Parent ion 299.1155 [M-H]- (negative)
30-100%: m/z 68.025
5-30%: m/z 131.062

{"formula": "C15H16N4O3", "fragments": "68.025 C2H2N3-", "smiles": "O=C(O)C1CCN(C(=O)c2ccccc2Cn2cncn2)C1", "instrument": "Bruker timsTOF Pro 2", "collision_energy": "60 eV", "ccs": "167.5"}
